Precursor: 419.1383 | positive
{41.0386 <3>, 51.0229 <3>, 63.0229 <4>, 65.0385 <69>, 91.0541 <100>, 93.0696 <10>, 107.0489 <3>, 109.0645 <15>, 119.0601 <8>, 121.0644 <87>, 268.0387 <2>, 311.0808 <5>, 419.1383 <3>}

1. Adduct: [M+H]+
2. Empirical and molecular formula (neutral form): C19H22N4O5S
3. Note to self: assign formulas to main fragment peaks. 121.0644 C8H9O+, 91.0541 C7H7+, 65.0385 C5H5+
4. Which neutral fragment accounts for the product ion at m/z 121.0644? C11H14N4O4S
5. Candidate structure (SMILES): COc1ccccc1CNS(=O)(=O)c1cc(-c2[nH]ncc2C(=O)N(C)C)oc1C
6. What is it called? 5-(4-{[(2-METHOXYPHENYL)METHYL]SULFAMOYL}-5-METHYLFURAN-2-YL)-N,N-DIMETHYL-1H-PYRAZOLE-4-CARBOXAMIDE
7. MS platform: Orbitrap ID-X, MSn scans merged into one pseudo-MS2
8. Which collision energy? NCE 15/20/40/60 merged
